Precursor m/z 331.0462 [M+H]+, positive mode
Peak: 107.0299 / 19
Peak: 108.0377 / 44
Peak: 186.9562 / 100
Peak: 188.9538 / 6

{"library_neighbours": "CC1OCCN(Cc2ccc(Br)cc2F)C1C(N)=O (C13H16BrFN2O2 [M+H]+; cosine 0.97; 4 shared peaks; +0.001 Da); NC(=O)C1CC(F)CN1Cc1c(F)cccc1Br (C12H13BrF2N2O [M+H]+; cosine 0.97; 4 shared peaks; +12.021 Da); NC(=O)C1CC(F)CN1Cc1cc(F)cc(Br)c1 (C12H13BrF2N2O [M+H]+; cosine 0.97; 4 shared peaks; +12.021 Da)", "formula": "C13H16BrFN2O2", "fragments": "186.9562 C7H5BrF+, 108.0377 C7H5F+, 107.0299 C7H4F+", "rdbe": "6", "smiles": "c1c(F)ccc(Br)c1CN1CCOC(C)C1C(N)=O", "instrument": "Bruker timsTOF Pro 2", "collision_energy": "60 eV", "ccs": "159.3"}
